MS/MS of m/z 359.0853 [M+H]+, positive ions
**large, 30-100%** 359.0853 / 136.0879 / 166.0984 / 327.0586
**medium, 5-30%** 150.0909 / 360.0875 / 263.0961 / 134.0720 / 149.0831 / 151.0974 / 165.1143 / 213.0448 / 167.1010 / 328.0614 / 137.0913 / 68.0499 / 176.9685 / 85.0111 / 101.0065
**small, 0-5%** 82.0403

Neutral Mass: 358.0769
Formula: C13H18N4O4S2
Fragments: 327.0586 C12H15N4O3S2+, 166.0984 C8H12N3O+, 149.0831 C7H9N4+, 136.0879 C7H10N3+, 134.0720 C7H8N3+
Neutral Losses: CH4O (methanol) to 327.0586
Smiles: s1ccc(OC)c1S(=O)(=O)NC1CCCn2nc(COC)nc21
Instrument: Bruker timsTOF Pro 2
Collision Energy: 20/40/60 eV combined
Ccs: 177.4
